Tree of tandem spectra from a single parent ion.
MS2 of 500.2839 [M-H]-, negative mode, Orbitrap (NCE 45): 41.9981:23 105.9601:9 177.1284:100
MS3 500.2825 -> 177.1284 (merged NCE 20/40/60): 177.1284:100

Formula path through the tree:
C29H42NO4S- -(C17H25NO3S)-> C12H17O-
Which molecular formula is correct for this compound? C29H43NO4S. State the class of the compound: Monoterpenoids. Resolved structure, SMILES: CC(C)c1cc(C(C)C)c(CC(=O)NS(=O)(=O)Oc2c(C(C)C)cccc2C(C)C)c(C(C)C)c1. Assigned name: Avasimibe.
